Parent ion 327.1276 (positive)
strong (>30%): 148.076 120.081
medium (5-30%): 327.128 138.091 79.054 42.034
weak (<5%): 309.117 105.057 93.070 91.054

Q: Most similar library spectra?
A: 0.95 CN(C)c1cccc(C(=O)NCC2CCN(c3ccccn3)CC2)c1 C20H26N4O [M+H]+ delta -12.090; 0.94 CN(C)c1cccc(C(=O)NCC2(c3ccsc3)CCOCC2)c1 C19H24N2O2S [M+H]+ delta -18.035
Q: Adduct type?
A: [M+H]+
Q: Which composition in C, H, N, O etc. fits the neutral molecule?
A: C17H18N4OS
Q: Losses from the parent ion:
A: H2O (water) to 309.117
Q: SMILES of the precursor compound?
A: Cc1sc(-c2ccn[nH]2)cc1NC(=O)c1cccc(N(C)C)c1
Q: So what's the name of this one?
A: 3-(DIMETHYLAMINO)-N-[2-METHYL-5-(1H-PYRAZOL-5-YL)THIOPHEN-3-YL]BENZAMIDE
Q: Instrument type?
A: Orbitrap ID-X
Q: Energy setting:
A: stepped or merged NCE 20/30/60
